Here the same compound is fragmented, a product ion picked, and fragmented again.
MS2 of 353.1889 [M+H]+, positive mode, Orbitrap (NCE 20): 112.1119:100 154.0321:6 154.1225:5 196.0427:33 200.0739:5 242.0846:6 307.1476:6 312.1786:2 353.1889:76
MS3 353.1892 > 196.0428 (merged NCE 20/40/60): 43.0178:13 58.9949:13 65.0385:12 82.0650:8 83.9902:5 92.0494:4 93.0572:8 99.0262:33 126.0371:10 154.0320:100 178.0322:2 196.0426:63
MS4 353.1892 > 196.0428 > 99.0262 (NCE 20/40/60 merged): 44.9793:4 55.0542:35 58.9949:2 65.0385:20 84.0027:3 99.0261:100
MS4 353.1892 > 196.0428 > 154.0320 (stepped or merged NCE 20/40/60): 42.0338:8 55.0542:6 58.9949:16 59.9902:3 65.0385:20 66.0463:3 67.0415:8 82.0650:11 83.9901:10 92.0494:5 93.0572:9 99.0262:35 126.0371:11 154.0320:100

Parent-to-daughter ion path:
C18H29N2O3S+ -(C9H19NO)-> C9H10NO2S+ -(C2H2O)-> C7H8NOS+
Formula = C18H28N2O3S
Smiles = CCOC(=O)c1cc(CC)sc1NC(=O)CCNC1CCCCC1
